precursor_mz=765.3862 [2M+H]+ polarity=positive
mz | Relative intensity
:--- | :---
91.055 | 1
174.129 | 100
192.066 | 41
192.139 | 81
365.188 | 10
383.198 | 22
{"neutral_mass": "382.1893", "formula": "C22H26N2O4", "fragments": "383.198 C22H27N2O4+; 365.188 C22H25N2O3+; 192.139 C12H18NO+; 192.066 C10H10NO3+; 174.129 C12H16N+", "groups": "amide; phenol; alcohol; benzene ring; piperidine", "smiles": "CCC(=O)Nc1ccc(O)c(C(=O)N2CCCC(CO)(c3ccccc3)C2)c1", "name": "N-{4-hydroxy-3-[3-(hydroxymethyl)-3-phenylpiperidine-1-carbonyl]phenyl}propanamide", "instrument": "Bruker timsTOF Pro 2", "collision_energy": "60 eV", "ccs": "273.8"}
